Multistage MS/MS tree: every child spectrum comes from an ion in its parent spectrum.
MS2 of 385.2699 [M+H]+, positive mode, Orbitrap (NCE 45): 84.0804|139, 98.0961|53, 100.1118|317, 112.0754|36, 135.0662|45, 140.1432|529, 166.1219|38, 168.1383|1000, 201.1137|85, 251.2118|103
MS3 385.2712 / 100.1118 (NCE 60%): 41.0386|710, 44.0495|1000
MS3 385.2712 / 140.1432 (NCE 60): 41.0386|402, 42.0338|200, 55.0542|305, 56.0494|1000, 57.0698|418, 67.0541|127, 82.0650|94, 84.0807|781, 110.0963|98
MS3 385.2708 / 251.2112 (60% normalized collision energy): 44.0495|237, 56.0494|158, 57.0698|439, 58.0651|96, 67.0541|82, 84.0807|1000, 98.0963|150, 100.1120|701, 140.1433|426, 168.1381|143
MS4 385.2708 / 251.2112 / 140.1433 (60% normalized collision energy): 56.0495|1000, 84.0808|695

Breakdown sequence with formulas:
C21H33N6O+, minus C15H19N5O gives C6H14N+
C21H33N6O+, minus C12H15N5O gives C9H18N+
C21H33N6O+, minus C6H6N4 gives C15H27N2O+, minus C6H9NO gives C9H18N+
1. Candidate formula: C21H32N6O
2. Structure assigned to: N-[2-cyclopropyl-2-({pyrrolo[2,1-f][1,2,4]triazin-4-yl}amino)ethyl]-1-(2-methylpropyl)piperidine-3-carboxamide
3. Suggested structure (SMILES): CC(C)CN1CCCC(C(=O)NCC(Nc2ncnn3cccc23)C2CC2)C1
